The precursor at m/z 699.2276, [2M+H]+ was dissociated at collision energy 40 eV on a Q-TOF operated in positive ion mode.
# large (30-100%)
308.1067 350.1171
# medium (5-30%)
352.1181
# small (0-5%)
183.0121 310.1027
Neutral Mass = 349.1096
Formula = C16H19N3O4S
Fragments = 350.1171 C16H20N3O4S+
Rdbe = 9
